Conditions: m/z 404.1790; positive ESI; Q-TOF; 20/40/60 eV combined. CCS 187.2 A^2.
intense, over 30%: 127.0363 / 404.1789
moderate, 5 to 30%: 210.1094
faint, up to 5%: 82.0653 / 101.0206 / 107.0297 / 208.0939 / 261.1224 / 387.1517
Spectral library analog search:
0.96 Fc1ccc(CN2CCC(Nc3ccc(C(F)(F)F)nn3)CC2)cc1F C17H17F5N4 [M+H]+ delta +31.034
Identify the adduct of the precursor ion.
[M+H]+
Which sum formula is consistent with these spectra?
C21H23F2N3O3
Peak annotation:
210.1094 C12H14F2N+; 127.0363 C7H5F2+; 82.0653 C5H8N+
Ring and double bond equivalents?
11
Q: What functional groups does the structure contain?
amide; tertiary amine; benzene ring; piperidine; aryl fluoride
SMILES:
NC(=O)c1ccc(OCC(=O)NC2CCN(Cc3ccc(F)c(F)c3)CC2)cc1
